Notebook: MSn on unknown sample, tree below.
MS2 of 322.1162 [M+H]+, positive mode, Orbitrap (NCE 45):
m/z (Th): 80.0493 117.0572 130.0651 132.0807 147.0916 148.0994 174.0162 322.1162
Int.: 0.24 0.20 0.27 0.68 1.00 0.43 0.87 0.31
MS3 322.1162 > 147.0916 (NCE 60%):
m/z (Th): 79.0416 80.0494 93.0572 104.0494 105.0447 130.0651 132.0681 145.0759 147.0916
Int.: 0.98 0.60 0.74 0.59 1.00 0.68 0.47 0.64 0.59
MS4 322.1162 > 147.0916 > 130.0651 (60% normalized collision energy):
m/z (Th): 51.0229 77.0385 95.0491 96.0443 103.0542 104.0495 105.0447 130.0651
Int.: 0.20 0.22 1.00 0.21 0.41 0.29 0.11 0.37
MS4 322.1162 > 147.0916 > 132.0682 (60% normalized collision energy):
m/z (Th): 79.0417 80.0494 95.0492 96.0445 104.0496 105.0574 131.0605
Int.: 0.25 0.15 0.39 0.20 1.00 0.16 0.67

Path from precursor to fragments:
C16H15F3N3O+ -(C7H4F3NO)-> C9H11N2+ -(H3N)-> C9H8N+
C16H15F3N3O+ -(C7H4F3NO)-> C9H11N2+ -(CH3)-> C8H8N2+
Molecular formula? C16H14F3N3O
Canonical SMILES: O=C(c1ccc(C(F)(F)F)nc1)N1CCCC1c1cccnc1
